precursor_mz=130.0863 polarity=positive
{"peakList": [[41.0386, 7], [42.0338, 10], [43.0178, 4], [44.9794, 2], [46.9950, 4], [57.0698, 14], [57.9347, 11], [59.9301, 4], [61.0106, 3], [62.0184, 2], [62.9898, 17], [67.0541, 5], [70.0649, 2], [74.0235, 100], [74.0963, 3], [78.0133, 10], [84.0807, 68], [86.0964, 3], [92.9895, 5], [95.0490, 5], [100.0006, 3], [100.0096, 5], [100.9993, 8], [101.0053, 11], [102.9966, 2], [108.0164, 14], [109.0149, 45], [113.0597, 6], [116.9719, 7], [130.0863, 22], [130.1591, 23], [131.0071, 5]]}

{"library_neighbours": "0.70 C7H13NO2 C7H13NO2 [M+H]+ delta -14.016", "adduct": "[M+H-H2O]+", "candidate_formulas": "C6H13NO3 (+0.3 ppm)", "formula": "C6H13NO3", "neutral_losses": "CH2O2 (formic acid (or H2O + CO)) to 84.0807", "rdbe": "1", "class": "Carboxylic acids and derivatives / Amino acids, peptides, and analogues", "np_class": "Amino acids and Peptides; Small peptides; Aminoacids", "groups": "carboxylic acid; alcohol; primary amine", "smiles": "CC(O)C(C)C(N)C(=O)O", "name": "Hydroxyisoleucine", "reported_from": "Trigonella foenum-graecum", "instrument": "Orbitrap ID-X", "collision_energy": "NCE 15/20/60 merged"}
